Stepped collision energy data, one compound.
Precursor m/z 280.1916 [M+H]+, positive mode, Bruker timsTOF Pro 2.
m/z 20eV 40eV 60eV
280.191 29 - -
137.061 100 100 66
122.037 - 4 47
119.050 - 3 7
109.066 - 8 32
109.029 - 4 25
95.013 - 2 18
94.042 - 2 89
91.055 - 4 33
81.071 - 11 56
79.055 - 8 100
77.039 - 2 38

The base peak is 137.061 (C8H9O2+) when the collision energy is low and 79.055 (C6H7+) when it is high.
Assigned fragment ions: 137.061 C8H9O2+; 122.037 C7H6O2+; 109.066 C7H9O+; 109.029 C6H5O2+; 95.013 C5H3O2+; 94.042 C6H6O+; 91.055 C7H7+; 81.071 C6H9+
What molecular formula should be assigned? C16H25NO3
Structural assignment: COCC1CCCN(C(=O)c2ccoc2C(C)C)CC1
